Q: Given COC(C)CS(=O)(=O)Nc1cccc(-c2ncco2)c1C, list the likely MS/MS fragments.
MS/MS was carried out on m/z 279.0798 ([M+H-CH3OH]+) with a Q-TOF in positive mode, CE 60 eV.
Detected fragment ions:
[104.0487, 51](C7H6N+) [117.0581, 50](C8H7N+) [145.0748, 100](C9H9N2+)
